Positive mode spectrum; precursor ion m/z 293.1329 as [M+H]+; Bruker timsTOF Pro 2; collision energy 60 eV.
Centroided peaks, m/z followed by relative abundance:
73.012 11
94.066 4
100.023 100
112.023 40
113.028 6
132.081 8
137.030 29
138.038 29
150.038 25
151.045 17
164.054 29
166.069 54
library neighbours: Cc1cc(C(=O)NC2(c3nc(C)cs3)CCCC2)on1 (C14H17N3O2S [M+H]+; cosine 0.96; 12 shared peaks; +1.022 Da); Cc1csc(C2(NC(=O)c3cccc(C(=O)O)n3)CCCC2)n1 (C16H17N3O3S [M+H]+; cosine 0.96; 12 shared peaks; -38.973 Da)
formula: C15H20N2O2S
rdbe: 7
name: rac-(1R,5R)-N-[1-(4-methyl-1,3-thiazol-2-yl)cyclopentyl]-3-oxabicyclo[3.1.0]hexane-1-carboxamide
smiles: Cc1csc(C2(NC(=O)C34COCC3C4)CCCC2)n1
